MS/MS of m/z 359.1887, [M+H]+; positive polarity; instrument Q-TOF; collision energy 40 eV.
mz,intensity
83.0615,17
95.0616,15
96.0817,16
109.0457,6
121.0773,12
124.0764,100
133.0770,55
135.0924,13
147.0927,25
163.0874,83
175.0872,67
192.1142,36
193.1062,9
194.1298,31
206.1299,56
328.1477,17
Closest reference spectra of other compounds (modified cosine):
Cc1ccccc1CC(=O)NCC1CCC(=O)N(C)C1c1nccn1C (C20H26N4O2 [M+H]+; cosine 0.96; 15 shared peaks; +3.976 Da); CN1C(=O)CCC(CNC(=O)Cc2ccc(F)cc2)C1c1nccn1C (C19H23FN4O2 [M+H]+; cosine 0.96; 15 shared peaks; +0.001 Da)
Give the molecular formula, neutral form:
C19H23FN4O2
Peak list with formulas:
328.1477 C18H19FN3O2+, 96.0817 C6H10N+, 83.0615 C4H7N2+
Neutral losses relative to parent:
CH5N (methylamine) to 328.1477
Structure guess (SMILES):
CN1C(=O)CCC(CNC(=O)Cc2cccc(F)c2)C1c1nccn1C
